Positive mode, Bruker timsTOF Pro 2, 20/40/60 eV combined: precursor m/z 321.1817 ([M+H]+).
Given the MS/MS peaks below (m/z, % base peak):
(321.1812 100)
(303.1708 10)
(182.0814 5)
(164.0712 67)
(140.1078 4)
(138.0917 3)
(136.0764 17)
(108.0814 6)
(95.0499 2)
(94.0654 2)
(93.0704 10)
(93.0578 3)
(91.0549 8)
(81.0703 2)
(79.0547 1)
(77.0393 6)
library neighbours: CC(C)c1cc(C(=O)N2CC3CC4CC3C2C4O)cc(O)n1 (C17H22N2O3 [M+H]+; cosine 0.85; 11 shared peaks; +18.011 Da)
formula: C17H24N2O4
rdbe: 7
smiles: CC(C)c1cc(C(=O)N2CCCCC2CCC(=O)O)cc(O)n1
name: 3-{1-[2-hydroxy-6-(propan-2-yl)pyridine-4-carbonyl]piperidin-2-yl}propanoic acid
